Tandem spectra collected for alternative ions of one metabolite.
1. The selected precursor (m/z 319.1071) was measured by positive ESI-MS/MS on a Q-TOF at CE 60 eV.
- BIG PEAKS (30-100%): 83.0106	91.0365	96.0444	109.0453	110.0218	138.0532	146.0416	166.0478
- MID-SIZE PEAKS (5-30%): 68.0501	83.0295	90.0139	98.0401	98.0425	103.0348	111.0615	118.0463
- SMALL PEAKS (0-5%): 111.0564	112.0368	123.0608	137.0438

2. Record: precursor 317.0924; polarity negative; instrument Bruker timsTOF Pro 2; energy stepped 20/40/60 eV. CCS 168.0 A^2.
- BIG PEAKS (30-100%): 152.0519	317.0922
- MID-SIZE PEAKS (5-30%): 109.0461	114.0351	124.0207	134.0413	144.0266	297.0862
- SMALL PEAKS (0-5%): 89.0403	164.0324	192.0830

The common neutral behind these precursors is 318.0998 from 319.1071 as [M+H]+, 318.0997 from 317.0924 as [M-H]-.
formula	C14H14F4N2O2
fragments	from the [M-H]- precursor, 297.0862 C14H12F3N2O2-, 152.0519 C8H7FNO-, 144.0266 C6H4F2NO-, 134.0413 C8H5FN-, 109.0461 C7H6F-
smiles	Cc1ccc(F)cc1C(=O)NC1CC(=O)N(CC(F)(F)F)C1
